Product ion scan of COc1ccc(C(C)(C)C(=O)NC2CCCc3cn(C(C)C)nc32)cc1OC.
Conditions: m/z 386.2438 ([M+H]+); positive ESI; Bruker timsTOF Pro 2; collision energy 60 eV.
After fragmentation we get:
tall: 121.0767. medium: 94.0661 / 163.1238. short: 77.0397 / 104.0501 / 179.1072.
Ion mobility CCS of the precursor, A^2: 197.8
